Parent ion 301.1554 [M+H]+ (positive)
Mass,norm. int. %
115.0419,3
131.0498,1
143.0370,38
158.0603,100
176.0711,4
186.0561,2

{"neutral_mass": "300.1474", "formula": "C17H20N2O3", "smiles": "COc1nc(C(=O)N(C)CC2CC(O)C2)cc2ccccc12", "instrument": "Bruker timsTOF Pro 2", "collision_energy": "40 eV", "ccs": "170.4"}
